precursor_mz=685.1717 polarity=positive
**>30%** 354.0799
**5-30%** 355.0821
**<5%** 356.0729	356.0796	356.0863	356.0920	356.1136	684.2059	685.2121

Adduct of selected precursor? [2M+Na]+. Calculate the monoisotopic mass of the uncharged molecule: 331.0903. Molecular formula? C15H14FN5OS. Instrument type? Bruker timsTOF Pro 2. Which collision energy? 20 eV. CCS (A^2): 240.3.
